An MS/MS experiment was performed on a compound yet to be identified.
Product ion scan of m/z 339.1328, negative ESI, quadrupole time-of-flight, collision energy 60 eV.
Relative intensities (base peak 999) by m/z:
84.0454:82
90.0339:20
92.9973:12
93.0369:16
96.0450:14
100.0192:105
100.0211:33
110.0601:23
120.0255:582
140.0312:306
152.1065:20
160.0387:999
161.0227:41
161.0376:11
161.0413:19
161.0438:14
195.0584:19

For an [M-H]- ion, the uncharged species has mass 339.1328 + 1.0073 = 340.1401 Da.
Formula: C17H19F3N2O2, +0.6 ppm, RDBE 8 (one of 61 candidates at 10 ppm).
Observed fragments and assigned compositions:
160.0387 C7H5F3N-, loss of C10H13NO2
140.0312 C7H4F2N-, loss of C10H14FNO2
120.0255 C7H3FN-, loss of C10H15F2NO2
100.0192 C7H2N-, loss of C10H16F3NO2
84.0454 C4H6NO-, loss of C13H12F3NO
Pieces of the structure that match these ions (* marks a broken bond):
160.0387 *Nc1ccccc1C(F)(F)F
84.0454 *N(*)C(=O)C1CC1
Formula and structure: C17H19F3N2O2; O=C(Nc1ccccc1C(F)(F)F)C1CCN(C(=O)C2CC2)CC1
